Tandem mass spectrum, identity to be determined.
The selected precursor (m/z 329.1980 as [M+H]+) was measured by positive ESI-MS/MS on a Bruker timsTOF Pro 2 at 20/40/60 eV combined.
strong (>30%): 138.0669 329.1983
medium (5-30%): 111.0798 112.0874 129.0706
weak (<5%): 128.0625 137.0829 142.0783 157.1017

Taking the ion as [M+H]+, the neutral mass is 329.1980 - 1.0073 = 328.1907 Da.
30 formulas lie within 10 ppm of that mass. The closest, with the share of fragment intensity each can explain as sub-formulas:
C15H25FN4O3 -1.1 ppm, 89%
C18H24N4O2 +2.4 ppm, 100%
C11H21FN10O +7.1 ppm, 100%
Tied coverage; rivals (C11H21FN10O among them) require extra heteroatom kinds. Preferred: C18H24N4O2, +2.4 ppm, RDBE 9.
Working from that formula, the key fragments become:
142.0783 C11H10+, loss of C7H15N4O2
138.0669 C6H8N3O+, loss of C12H17NO
137.0829 C6H9N4+, loss of C12H16O2
129.0706 C10H9+, loss of C8H16N4O2
112.0874 C5H10N3+, loss of C13H15NO2
Give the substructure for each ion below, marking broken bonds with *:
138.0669 *C(=O)c1c(C)nn(C)c1N
112.0874 *c1c(C)nn(C)c1N
The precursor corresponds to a C18H24N4O2 species with structure CCC1(CNC(=O)c2c(C)nn(C)c2N)OCCc2ccccc21.
